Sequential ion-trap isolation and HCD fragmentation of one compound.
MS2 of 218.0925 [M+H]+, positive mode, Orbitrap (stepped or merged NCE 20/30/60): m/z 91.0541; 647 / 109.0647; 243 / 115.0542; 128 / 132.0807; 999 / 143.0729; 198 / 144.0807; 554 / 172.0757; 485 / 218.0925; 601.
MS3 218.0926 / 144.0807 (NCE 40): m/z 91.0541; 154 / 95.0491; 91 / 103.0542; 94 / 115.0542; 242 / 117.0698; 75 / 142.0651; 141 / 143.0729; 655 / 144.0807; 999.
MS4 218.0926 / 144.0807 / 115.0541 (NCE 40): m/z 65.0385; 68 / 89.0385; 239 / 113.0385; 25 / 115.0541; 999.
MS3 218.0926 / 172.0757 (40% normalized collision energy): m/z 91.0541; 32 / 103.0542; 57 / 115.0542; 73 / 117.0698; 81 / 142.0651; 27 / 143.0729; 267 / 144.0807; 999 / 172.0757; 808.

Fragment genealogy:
C11H12N3O2+, minus H2N2O gives C11H10NO+
Empirical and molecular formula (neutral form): C11H11N3O2
2D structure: Cc1cccc(-n2nnc(C(=O)O)c2C)c1
State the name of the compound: 5-methyl-1-(3-methylphenyl)-1H-1,2,3-triazole-4-carboxylic acid
